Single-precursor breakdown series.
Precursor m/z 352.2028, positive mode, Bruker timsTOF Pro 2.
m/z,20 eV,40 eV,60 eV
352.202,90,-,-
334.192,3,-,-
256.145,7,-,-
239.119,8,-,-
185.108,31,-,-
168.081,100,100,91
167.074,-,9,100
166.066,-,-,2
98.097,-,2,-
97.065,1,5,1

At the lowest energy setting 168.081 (C12H10N+) is the base peak; at the highest, 167.074 (C12H9N+) is.
Ion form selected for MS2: [M+H]+. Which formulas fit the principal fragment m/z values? 185.108 C12H13N2+, 168.081 C12H10N+, 167.074 C12H9N+. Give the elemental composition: C21H25N3O2. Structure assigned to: 3-(cyclopentylformamido)-N-[phenyl(pyridin-2-yl)methyl]propanamide. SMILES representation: N(C(=O)CCNC(=O)C1CCCC1)C(c1ccccc1)c1ccccn1.
